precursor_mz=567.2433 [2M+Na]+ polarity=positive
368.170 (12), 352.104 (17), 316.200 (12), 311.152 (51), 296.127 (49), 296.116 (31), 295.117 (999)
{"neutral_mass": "272.1273", "formula": "C14H16N4O2", "fragments": "295.117 C14H16N4NaO2+", "instrument": "Bruker timsTOF Pro 2", "collision_energy": "20 eV", "ccs": "237.7"}
